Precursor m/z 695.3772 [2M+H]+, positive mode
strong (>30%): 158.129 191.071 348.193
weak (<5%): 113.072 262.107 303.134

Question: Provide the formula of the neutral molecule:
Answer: C18H25N3O4
Question: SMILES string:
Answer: CN(C)C(=O)N1CCN(C(=O)c2ccc3c(c2O)OC(C)(C)C3)CC1
Question: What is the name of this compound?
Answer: 4-(7-hydroxy-2,2-dimethyl-2,3-dihydro-1-benzofuran-6-carbonyl)-N,N-dimethylpiperazine-1-carboxamide
Question: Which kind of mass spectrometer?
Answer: Bruker timsTOF Pro 2
Question: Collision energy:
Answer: 40 eV
Question: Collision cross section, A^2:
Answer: 265.0
